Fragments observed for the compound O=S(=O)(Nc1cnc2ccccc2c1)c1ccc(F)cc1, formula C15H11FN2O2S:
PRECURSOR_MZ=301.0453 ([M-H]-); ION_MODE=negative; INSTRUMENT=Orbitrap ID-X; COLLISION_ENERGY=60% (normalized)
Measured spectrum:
m/z,Abund,Ion
95.0299,7,C6H4F-
109.0453,4,
111.0249,11,
116.0503,3,
134.0405,4,
141.0455,7,C9H5N2-
142.0532,18,C9H6N2-
143.0611,100,C9H7N2-
158.9918,11,C6H4FO2S-
210.0722,7,
235.0673,43,
237.0830,10,
301.0451,10,C15H10FN2O2S-
